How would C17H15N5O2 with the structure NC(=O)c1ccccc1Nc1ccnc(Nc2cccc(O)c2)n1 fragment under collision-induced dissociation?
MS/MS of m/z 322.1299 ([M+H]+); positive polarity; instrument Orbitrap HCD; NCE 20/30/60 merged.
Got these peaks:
#mass | rel. int. | assignment
305.1040 | 100.0 | C17H13N4O2+
322.1307 | 61.0 | C17H16N5O2+
278.0932 | 31.0 | 
162.0553 | 18.3 | 
120.0445 | 16.1 | C7H6NO+
237.0666 | 12.4 | 
186.0666 | 11.2 | C10H8N3O+
144.0446 | 7.7 | 
171.0557 | 6.7 | C10H7N2O+
170.0717 | 5.9 | C10H8N3+
65.0387 | 4.6 | C5H5+
196.0510 | 4.5 | C11H6N3O+
187.0506 | 4.1 | 
92.0496 | 3.8 | C6H6N+
145.0399 | 3.6 | 
143.0606 | 3.6 | 
